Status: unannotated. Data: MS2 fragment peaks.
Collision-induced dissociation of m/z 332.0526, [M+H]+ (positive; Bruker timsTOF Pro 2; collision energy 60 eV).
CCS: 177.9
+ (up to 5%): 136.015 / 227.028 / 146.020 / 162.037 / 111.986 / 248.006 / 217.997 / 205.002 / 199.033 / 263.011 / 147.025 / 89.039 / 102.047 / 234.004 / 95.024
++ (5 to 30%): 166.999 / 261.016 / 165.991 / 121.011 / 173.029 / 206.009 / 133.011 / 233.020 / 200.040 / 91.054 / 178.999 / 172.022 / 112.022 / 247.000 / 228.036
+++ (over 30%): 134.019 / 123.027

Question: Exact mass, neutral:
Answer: 331.0449
Question: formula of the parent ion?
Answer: C15H14N3O2S2+
Question: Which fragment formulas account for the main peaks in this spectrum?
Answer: 261.016 C12H9N2OS2+, 123.027 C7H7S+, 121.011 C7H5S+
Question: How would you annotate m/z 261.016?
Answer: C12H9N2OS2+
Question: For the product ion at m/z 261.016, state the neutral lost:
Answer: C3H5NO
Question: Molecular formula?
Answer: C15H13N3O2S2
Question: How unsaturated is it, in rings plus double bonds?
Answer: 11
Question: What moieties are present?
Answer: amide, thiophene, thiazole
Question: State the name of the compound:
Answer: 1-{2-[2-(1,3-oxazol-4-yl)-1,3-thiazol-4-yl]-4H,5H,6H,7H-thieno[3,2-c]pyridin-5-yl}ethan-1-one
Question: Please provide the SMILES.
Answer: CC(=O)N1CCc2sc(-c3csc(-c4cocn4)n3)cc2C1
